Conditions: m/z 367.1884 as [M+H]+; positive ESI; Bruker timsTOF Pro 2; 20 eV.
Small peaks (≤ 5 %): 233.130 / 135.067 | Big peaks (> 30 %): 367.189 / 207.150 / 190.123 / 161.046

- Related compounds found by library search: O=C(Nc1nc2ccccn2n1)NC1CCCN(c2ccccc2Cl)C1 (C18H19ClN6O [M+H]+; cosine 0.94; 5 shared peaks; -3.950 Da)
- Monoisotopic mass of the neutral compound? 366.1804
- Formula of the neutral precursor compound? C19H22N6O2
- Precursor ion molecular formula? C19H23N6O2+
- Structural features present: methoxy; aniline nitrogen; urea; benzene ring; pyridine; piperidine
- Inferred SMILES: COc1cccc(N2CCCC(NC(=O)Nc3nc4ccccn4n3)C2)c1
- Identity: 1-[1-(3-methoxyphenyl)piperidin-3-yl]-3-{[1,2,4]triazolo[1,5-a]pyridin-2-yl}urea
